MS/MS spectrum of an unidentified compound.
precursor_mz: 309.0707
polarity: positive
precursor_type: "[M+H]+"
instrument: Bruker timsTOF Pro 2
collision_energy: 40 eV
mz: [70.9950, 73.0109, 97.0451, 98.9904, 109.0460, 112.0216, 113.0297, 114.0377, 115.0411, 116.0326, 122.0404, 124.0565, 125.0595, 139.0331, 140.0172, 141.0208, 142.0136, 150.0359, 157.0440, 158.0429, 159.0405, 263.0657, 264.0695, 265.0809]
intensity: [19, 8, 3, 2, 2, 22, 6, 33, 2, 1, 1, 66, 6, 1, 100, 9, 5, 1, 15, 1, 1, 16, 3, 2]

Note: [M+H]+ assumed; M = 309.0707 - 1.0073 = 308.0634 Da.
formula_candidates=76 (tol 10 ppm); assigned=C14H13FN2O3S; error=+1.1 ppm; rdbe=9
Taking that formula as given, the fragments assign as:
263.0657 C13H12FN2OS+, loss of formic acid (or H2O + CO) (CH2O2)
124.0565 C7H7FN+, loss of C7H7NO3S
114.0377 C5H8NS+, loss of C9H6FNO3
113.0297 C5H7NS+, loss of C9H7FNO3
112.0216 C5H6NS+, loss of C9H8FNO3
Here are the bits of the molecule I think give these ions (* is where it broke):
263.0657 *C(NC(=O)c1sc(C)nc1C)c1ccccc1F
124.0565 *NC(*)c1ccccc1F
114.0377 *c1sc(C)nc1C
113.0297 *c1sc(C)nc1C
Final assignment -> 2-[(2,4-dimethyl-1,3-thiazol-5-yl)formamido]-2-(2-fluorophenyl)acetic acid, C14H13FN2O3S, Cc1nc(C)c(C(=O)NC(C(=O)O)c2ccccc2F)s1
